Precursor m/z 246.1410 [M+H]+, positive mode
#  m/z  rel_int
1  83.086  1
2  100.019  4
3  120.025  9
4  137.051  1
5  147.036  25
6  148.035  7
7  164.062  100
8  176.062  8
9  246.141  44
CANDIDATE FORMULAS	C11H17F2N3O (-1.0 ppm), C14H16FN3 (+3.7 ppm), C13H21ClFN (-3.8 ppm), C8H18F3N3O2 (-5.7 ppm)
FORMULA	C14H16FN3
PRECURSOR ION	C14H17FN3+
GROUPS	benzene ring, pyrimidine, aryl fluoride
SMILES	CCC(Nc1ncnc2ccc(F)cc12)C1CC1
INSTRUMENT	Bruker timsTOF Pro 2
COLLISION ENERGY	stepped 20/40/60 eV
